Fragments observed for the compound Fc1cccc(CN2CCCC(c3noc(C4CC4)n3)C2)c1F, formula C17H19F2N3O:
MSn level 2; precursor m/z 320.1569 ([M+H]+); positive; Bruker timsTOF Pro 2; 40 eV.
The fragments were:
major [over 30%]:
127.036
moderate [5 to 30%]:
124.087 235.105 252.131
minor [up to 5%]:
69.034 95.061 164.083 192.114 320.157
